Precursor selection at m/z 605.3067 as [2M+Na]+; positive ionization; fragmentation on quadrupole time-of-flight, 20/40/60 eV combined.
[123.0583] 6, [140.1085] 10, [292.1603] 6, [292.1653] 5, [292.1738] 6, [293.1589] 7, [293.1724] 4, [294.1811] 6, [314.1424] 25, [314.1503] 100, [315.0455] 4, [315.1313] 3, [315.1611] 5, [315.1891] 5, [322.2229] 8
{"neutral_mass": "291.1583", "formula": "C15H21N3O3", "precursor_ion": "C30H42N6NaO6+", "fragments": "140.1085 C8H14NO+", "smiles": "C(C)(=O)NCC1CCCCN1C(=O)Cc1ccc(O)cn1"}
